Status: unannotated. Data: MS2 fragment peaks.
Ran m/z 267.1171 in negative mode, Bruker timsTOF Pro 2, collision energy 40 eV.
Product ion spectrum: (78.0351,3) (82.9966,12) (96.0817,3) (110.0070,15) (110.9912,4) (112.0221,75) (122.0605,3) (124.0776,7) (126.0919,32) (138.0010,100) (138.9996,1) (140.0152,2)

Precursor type [M-H]-; M(neutral) = 267.1171 + 1.0073 = 268.1244 Da.
10 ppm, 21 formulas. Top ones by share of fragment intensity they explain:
C13H20N2O2S -0.6 ppm, 96%
C8H21ClN6S +2.5 ppm, 79%
C10H18F2N2O4 +3.4 ppm, 57%
C9H16N8S +9.4 ppm, 84%
Fragment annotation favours C13H20N2O2S, with a -0.6 ppm error and RDBE of 5.
Fragment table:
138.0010 C6H4NOS-, loss of C7H15NO
126.0919 C7H12NO-, loss of C6H7NOS
112.0221 C5H6NS-, loss of C8H13NO2
110.0070 C5H4NS-, loss of C8H15NO2
82.9966 C4H3S-, loss of C9H16N2O2
Give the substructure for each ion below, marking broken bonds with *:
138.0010 *C(=O)Nc1cscc1C
126.0919 *N1CCCC1CCCO
112.0221 *Nc1cscc1C
110.0070 *Nc1cscc1C
The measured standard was 2-(3-hydroxypropyl)-N-(4-methylthiophen-3-yl)pyrrolidine-1-carboxamide (C13H20N2O2S), SMILES Cc1cscc1NC(=O)N1CCCC1CCCO.
